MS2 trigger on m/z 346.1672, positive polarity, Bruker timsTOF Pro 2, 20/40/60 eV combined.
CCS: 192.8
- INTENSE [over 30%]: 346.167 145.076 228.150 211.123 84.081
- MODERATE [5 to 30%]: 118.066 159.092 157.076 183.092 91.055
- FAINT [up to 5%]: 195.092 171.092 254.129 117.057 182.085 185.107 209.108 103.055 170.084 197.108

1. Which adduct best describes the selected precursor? [M+H]+
2. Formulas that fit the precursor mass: C20H19N5O (+2.8 ppm), C12H29ClN3O4P (+4.4 ppm), C9H25ClFN9S (-7.8 ppm); 46 CHNOPSFCl formulas within 10 ppm
3. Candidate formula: C20H19N5O
4. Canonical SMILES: N#Cc1c[nH]c(C(=O)N2CCCCC2c2nc(-c3ccccc3)c[nH]2)c1
